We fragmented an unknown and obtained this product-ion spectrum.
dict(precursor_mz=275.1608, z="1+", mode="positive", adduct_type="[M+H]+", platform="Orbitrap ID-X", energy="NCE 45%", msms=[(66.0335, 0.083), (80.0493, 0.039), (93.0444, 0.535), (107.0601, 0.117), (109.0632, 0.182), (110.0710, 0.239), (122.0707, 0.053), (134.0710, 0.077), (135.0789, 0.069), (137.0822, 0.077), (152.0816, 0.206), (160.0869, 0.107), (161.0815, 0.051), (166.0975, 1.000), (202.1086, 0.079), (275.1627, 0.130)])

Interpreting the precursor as [M+H]+ gives M = 275.1608 - 1.0073, i.e. 274.1535 Da.
Note: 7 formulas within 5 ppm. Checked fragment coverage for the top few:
C13H26N2S2 -0.8 ppm, 4%
C8H18F4N6 +2.2 ppm, 9%
C12H22N2O5 +2.4 ppm, 4%
C13H18N6O -2.5 ppm, 62%
The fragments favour C13H18N6O (-2.5 ppm; RDBE 8).
Product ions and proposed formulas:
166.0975 C8H12N3O+, loss of C5H7N3
160.0869 C9H10N3+, loss of C4H9N3O
152.0816 C7H10N3O+, loss of C6H9N3
110.0710 C5H8N3+, loss of C8H11N3O
109.0632 C5H7N3+, loss of C8H12N3O
107.0601 C6H7N2+, loss of C7H12N4O
93.0444 C5H5N2+, loss of C8H14N4O
Identified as COCc1nc(C)cc(N2CC(c3n[nH]c(C)n3)C2)n1 (molecular formula C13H18N6O).
